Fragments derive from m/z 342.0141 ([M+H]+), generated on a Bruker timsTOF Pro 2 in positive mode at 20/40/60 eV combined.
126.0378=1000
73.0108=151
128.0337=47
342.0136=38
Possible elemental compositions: C13H12ClN3O2S2 (+2.6 ppm), C11H8F5N3S2 (-3.4 ppm), C14H10F2NO3PS (-5.5 ppm), C21H5ClFNO (+7.2 ppm); 111 CHNOPSFCl formulas within 10 ppm. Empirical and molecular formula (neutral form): C13H12ClN3O2S2. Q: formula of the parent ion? C13H13ClN3O2S2+. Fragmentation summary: 126.0378 C6H8NS+. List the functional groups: nitrile, sulfonamide, benzene ring, thiazole, aryl chloride. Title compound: 5-chloro-2-cyano-N-[1-(5-methyl-1,3-thiazol-2-yl)ethyl]benzene-1-sulfonamide. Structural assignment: Cc1cnc(C(C)NS(=O)(=O)c2cc(Cl)ccc2C#N)s1.
